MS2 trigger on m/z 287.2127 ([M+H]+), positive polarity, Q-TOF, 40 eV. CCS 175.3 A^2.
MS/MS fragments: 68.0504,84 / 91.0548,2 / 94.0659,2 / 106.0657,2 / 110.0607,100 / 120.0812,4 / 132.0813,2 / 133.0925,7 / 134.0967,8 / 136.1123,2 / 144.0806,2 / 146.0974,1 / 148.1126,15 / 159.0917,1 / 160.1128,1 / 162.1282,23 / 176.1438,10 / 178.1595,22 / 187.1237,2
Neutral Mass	286.2045
Precursor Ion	C18H27N2O+
Fragments	178.1595 C12H20N+; 176.1438 C12H18N+; 162.1282 C11H16N+; 148.1126 C10H14N+; 134.0967 C9H12N+; 110.0607 C6H8NO+; 68.0504 C4H6N+
Formula	C18H26N2O
Rdbe	7
Groups	aniline nitrogen; benzene ring
Name	N-[(3,5-dimethyl-1,2-oxazol-4-yl)methyl]-2,4-bis(propan-2-yl)aniline
Smiles	Cc1noc(C)c1CNc1ccc(C(C)C)cc1C(C)C
